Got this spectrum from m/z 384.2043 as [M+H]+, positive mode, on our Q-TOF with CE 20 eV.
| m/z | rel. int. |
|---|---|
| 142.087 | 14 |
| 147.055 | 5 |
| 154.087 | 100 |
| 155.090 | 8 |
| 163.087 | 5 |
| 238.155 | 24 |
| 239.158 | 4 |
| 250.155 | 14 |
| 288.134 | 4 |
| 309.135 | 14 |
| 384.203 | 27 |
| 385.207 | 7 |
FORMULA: C20H25N5O3
GROUPS: lactam, methoxy, aniline nitrogen, benzene ring, pyrazole
SMILES: COCCN1C(=O)CC(CNc2nc3ccccc3o2)C1c1cnn(C)c1C
